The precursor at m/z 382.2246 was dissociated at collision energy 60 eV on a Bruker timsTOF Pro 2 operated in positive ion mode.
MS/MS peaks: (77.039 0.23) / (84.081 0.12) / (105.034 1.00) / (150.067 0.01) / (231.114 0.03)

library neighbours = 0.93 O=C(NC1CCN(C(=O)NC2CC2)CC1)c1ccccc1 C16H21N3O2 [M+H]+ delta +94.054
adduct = [M+H]+
formula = C21H27N5O2
diagnostic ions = 105.034 = benzoyl, 84.081 = tetrahydropyridinium (piperidine type), 77.039 = phenyl
smiles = O=C(NC1CCN(C(=O)c2ccccc2)CC1)N1CCC(n2ccnc2)CC1
